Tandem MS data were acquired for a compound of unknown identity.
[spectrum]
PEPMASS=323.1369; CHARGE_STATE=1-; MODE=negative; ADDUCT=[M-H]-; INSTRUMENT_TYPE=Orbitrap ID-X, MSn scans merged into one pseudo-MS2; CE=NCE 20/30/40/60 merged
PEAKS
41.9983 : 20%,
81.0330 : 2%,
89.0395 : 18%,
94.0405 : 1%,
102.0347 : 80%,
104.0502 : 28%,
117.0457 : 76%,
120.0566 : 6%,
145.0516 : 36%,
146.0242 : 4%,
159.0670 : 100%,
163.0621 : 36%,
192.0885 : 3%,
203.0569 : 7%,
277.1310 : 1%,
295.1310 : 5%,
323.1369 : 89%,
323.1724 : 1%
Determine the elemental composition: C15H16N8O
Structure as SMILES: c1ccccc1-c1nnn(CC(=O)NC2CCc3ncnn3C2)n1
Any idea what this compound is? 2-(5-phenyl-2H-1,2,3,4-tetrazol-2-yl)-N-{5H,6H,7H,8H-[1,2,4]triazolo[1,5-a]pyridin-6-yl}acetamide
